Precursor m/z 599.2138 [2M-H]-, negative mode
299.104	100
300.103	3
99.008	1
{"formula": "C16H16N2O4", "fragments": "299.104 C16H15N2O4-", "smiles": "Cc1nc(-c2cccc(N3CC(C(=O)O)CC3=O)c2)oc1C", "instrument": "Bruker timsTOF Pro 2", "collision_energy": "20 eV", "ccs": "234.6"}
